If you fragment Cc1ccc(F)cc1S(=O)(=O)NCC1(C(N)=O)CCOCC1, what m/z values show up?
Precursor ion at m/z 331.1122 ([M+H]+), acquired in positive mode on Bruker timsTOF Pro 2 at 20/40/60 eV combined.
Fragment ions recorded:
- strong (above 30% of base peak): 286.092 [C13H17FNO3S+], 256.081 [C12H15FNO2S+], 109.046 [C7H6F+]
- medium (5-30%): 314.085 [C14H17FNO4S+], 202.034 [C8H9FNO2S+], 173.007 [C7H6FO2S+], 113.084 [C6H11NO+], 97.066 [C6H9O+], 83.031, 82.066 [C5H8N+]
